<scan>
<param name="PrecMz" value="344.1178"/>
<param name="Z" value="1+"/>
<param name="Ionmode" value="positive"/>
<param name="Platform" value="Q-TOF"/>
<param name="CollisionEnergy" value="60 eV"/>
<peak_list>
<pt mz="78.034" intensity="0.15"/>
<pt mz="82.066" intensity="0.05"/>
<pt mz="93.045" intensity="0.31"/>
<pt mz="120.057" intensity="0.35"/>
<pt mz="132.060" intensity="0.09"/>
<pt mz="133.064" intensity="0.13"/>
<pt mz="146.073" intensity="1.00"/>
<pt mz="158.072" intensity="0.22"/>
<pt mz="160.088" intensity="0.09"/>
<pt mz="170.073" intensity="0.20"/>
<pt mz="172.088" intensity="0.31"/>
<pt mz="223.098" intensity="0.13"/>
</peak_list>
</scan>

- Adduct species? [M+H]+
- MONOISOTOPIC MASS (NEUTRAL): 343.1103
- Identify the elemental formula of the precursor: C16H18N5O2S+
- Top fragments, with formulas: 172.088 C10H10N3+; 170.073 C10H8N3+; 160.088 C9H10N3+; 158.072 C9H8N3+; 146.073 C8H8N3+; 120.057 C6H6N3+; 82.066 C5H8N+; 78.034 C5H4N+
- m/z 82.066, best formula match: C5H8N+
- Which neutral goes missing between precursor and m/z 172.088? C6H8N2O2S
- Formula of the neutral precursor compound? C16H17N5O2S
- What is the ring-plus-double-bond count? 11
- Notes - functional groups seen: sulfonamide; pyridine; piperidine
- So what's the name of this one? 2-[(3-{[1,2,4]triazolo[4,3-a]pyridin-3-yl}piperidin-1-yl)sulfonyl]pyridine
- Structure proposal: O=S(=O)(c1ccccn1)N1CCCC(c2nnc3ccccn23)C1
